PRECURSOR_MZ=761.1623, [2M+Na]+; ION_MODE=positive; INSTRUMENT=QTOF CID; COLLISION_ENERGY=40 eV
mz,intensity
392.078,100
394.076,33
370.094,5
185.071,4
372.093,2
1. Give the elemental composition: C19H16ClN3O3
2. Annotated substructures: ester, amide, methoxy, benzene ring, pyrazole, aryl chloride
3. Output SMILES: c1c(C(=O)Nc2ccc(C(=O)OC)c(Cl)c2)nn(-c2ccccc2)c1C
4. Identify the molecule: methyl 2-chloro-4-(5-methyl-1-phenyl-1H-pyrazole-3-amido)benzoate
